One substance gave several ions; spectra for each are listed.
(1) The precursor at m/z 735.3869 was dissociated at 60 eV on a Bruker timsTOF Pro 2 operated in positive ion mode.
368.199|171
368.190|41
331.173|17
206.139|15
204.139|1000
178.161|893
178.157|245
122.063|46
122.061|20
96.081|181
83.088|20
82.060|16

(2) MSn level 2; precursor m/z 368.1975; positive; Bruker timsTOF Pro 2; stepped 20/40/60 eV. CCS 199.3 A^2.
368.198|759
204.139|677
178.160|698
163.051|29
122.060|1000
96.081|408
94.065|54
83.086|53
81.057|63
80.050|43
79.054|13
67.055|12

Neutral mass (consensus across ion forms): 367.1898 from 735.3869 as [2M+H]+; 367.1902 from 368.1975 as [M+H]+
Formula	C21H25N3O3
Fragments	from the [2M+H]+ precursor, 204.139 C13H18NO+, 96.081 C6H10N+
Smiles	c1cc2c(cc1NC(=O)c1cc(C)n(C3CCCCC3)c1C)NC(=O)CO2
